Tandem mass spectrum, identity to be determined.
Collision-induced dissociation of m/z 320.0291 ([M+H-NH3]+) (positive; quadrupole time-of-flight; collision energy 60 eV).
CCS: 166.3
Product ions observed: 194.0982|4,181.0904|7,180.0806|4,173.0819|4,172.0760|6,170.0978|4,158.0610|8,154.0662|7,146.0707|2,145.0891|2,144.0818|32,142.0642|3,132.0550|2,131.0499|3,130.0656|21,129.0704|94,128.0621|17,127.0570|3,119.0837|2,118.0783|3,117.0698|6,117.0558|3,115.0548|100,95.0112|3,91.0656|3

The [M+H-NH3]+ assignment implies a neutral mass of 320.0291 + 16.0193 = 336.0484 Da.
Elemental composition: C15H17BrN2O2, +3.1 ppm, RDBE 8.
Fragment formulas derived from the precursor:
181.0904 C13H11N+, loss of C2H4BrO2
144.0818 C10H10N+, loss of C5H5BrO2
129.0704 C10H9+, loss of C5H6BrNO2
128.0621 C10H8+, loss of C5H7BrNO2
115.0548 C9H7+, loss of C6H8BrNO2
Which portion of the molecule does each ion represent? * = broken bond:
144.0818 *c1cc2c(cc1C)CCN(*)C2
Conclusion: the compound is NC(=O)C1CC1C(=O)N1CCc2cc(C)c(Br)cc2C1, formula C15H17BrN2O2.
